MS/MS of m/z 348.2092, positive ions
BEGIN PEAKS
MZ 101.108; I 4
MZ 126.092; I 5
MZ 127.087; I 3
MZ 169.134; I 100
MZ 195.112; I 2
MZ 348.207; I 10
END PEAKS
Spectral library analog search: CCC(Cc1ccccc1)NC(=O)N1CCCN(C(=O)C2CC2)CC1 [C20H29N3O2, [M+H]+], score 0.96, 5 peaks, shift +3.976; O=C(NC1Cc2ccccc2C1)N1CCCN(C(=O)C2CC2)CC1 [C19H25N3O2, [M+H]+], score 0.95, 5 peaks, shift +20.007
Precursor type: [M+H]+
Formula: C19H26FN3O2
Which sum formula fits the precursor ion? C19H27FN3O2+
2D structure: CC(Cc1ccccc1F)NC(=O)N1CCCN(C(=O)C2CC2)CC1
Which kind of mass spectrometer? Bruker timsTOF Pro 2
Energy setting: 20 eV
CCS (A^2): 174.0
